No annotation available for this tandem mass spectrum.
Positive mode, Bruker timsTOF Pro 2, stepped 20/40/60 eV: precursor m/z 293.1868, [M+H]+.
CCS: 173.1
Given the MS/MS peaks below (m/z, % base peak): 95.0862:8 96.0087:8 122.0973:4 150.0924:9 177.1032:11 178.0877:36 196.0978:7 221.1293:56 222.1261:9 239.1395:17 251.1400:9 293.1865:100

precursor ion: C16H25N2O3+
formula: C16H24N2O3
groups: amide
smiles: CC1CCOCCN1C(=O)c1coc(C2CCCCC2)n1
